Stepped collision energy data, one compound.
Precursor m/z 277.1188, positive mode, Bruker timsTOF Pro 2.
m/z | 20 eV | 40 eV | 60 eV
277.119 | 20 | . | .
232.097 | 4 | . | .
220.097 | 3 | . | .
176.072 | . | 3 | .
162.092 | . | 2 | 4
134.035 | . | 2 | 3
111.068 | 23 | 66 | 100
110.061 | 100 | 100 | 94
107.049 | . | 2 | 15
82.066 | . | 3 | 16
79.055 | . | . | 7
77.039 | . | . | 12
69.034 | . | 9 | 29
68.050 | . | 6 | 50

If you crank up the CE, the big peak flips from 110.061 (C6H8NO+) to 111.068 (C6H9NO+).
adduct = [M+H]+
formula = C14H16N2O4
smiles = Cc1nc(COc2ccc(OCC(N)=O)cc2)oc1C
